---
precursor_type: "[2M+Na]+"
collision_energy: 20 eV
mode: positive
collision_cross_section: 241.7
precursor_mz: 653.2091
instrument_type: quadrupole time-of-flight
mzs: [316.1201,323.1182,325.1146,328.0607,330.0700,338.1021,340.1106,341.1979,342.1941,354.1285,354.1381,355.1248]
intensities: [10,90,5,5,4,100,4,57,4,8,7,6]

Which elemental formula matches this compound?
C17H17NO5
